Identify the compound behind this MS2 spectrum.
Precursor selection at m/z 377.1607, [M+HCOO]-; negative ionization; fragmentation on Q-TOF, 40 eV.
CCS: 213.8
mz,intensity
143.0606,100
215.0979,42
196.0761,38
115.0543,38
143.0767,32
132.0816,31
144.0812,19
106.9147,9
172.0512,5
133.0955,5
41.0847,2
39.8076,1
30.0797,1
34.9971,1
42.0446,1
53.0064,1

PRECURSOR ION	C21H21N4O3-
FRAGMENTS	144.0812 C10H10N-, 143.0606 C9H7N2-, 132.0816 C9H10N-, 115.0543 C9H7-
FORMULA	C20H20N4O
RDBE	13
GROUPS	urea, benzene ring, imidazole
SMILES	O=C(NCc1ccc(-n2ccnc2)cc1)NC1Cc2ccccc2C1
